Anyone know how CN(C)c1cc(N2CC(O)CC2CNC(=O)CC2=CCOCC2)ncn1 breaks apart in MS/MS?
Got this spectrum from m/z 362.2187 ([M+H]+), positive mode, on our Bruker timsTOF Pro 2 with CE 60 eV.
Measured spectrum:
++, 5-30%	82.0654 [C5H8N+]; 109.0644 [C7H9O+]; 123.0671 [C5H7N4+]; 123.0798 [C8H11O+]; 137.0785; 138.0907 [C8H12NO+]; 139.0983 [C6H11N4+]; 162.0940 [C10H12NO+]; 177.1140 [C9H13N4+]; 264.1455 [C12H18N5O2+]
+++, above 30% of base peak	95.0612 [C5H7N2+]; 151.0988 [C7H11N4+]; 163.0986 [C8H11N4+]; 181.1095 [C8H13N4O+]; 203.1298 [C11H15N4+]; 221.1403 [C11H17N4O+]
CCS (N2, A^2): 192.3
